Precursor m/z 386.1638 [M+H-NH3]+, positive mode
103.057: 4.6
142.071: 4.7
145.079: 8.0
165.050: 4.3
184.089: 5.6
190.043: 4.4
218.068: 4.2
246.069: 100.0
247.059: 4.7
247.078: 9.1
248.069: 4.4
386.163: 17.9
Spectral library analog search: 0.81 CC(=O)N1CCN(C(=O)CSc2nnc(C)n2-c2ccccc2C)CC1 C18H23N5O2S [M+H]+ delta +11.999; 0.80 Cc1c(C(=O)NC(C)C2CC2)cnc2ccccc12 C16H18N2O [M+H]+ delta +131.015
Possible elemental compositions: C19H26N6O2S (-1.8 ppm), C19H23FN6O3 (+3.7 ppm), C22H22N6O2 (+6.6 ppm); 113 CHNOPSFCl formulas within 10 ppm
Which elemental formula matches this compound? C19H26N6O2S
Write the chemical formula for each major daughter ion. 246.069 C12H12N3OS+, 190.043 C9H8N3S+, 165.050 C8H9N2S+
What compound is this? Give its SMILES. CCc1ccccc1-n1cnnc1SCC(=O)N1CCCC(CNC(N)=O)C1
MS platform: Bruker timsTOF Pro 2
CE: 20/40/60 eV combined
CCS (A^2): 186.0
